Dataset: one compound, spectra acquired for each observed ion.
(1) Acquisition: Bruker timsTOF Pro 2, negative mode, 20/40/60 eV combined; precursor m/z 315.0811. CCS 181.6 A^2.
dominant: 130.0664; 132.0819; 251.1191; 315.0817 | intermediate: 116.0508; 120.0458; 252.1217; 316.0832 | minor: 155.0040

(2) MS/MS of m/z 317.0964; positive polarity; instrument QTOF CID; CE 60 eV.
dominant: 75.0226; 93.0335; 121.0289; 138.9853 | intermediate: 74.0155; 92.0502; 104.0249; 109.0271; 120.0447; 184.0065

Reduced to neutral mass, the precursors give 316.0884 from 315.0811 as [M-H]-; 316.0891 from 317.0964 as [M+H]+.
- What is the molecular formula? C16H16N2O3S
- Which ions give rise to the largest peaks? from the [M+H]+ precursor, 184.0065 C7H6NO3S+, 138.9853 C6H3O2S+, 120.0447 C7H6NO+, 75.0226 C6H3+, 74.0155 C6H2+
- Give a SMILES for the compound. CC1CN(C(=O)c2ccc(S(N)(=O)=O)cc2)c2ccccc21
- What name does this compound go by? 4-(3-methyl-2,3-dihydro-1H-indole-1-carbonyl)benzene-1-sulfonamide
